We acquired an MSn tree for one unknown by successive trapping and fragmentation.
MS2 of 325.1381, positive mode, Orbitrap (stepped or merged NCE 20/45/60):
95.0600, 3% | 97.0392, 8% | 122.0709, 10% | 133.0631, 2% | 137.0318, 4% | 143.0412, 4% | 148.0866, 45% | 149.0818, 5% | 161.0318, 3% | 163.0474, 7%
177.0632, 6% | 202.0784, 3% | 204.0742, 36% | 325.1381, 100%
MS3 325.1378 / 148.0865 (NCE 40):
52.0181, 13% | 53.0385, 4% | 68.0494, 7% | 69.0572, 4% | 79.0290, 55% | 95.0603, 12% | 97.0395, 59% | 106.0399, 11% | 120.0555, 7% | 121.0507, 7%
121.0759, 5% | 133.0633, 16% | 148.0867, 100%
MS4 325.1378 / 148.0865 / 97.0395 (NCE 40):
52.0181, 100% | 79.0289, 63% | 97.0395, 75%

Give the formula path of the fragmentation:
C14H16F3N6+, minus C6H6F3N3 gives C8H10N3+
What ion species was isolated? [M+H]+. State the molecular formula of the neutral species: C14H15F3N6. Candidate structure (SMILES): Cc1nc(N2CCN(c3cnccn3)CC2)cc(C(F)(F)F)n1.
